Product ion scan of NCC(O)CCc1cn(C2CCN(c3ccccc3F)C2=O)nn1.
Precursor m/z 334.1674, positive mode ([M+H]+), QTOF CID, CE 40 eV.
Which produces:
LARGE	94.0657 124.0560 140.0824 178.0668
MEDIUM	84.0814 122.0407 150.0721 317.1424
